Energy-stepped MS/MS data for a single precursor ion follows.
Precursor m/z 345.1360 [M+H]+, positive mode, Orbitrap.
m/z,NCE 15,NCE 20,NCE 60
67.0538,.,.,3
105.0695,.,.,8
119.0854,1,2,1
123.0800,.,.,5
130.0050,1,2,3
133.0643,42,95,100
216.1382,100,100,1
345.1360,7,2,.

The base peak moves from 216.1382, C14H18NO+, at the lowest energy to 133.0643, C9H9O+, at the highest.
1. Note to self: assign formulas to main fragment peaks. 216.1382 C14H18NO+, 133.0643 C9H9O+
2. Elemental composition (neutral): C19H21ClN2O2
3. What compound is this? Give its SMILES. Cc1ccc(C(=O)N2CCC(Oc3ncccc3Cl)CC2)cc1C
